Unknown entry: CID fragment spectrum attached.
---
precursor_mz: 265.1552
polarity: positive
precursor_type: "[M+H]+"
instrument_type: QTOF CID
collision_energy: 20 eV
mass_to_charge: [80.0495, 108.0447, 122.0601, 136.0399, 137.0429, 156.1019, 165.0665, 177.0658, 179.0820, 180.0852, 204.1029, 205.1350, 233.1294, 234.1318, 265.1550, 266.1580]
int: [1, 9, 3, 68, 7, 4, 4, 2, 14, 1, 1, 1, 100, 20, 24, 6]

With [M+H]+ as the ion type, we get M = 265.1552 - 1.0073 = 264.1479.
Got 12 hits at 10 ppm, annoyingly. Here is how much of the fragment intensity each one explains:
C7H20N8OS -0.6 ppm, 80%
C14H20N2O3 +2.0 ppm, 86%
C11H21FN2O4 -2.3 ppm, 44%
C9H21ClN6O +5.2 ppm, 80%
C8H21N6O2P +5.9 ppm, 51%
Preferred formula C14H20N2O3 -- +2.0 ppm, RDBE 6, strongest fragment support.
Product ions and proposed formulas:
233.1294 C13H17N2O2+, loss of methanol (CH4O)
179.0820 C9H11N2O2+, loss of C5H10O
165.0665 C8H9N2O2+, loss of C6H12O
136.0399 C7H6NO2+, loss of C7H15NO
108.0447 C6H6NO+, loss of C8H15NO2
The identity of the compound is COC1CCCN(C(=O)c2ocnc2C2CC2)CC1, formula C14H20N2O3.
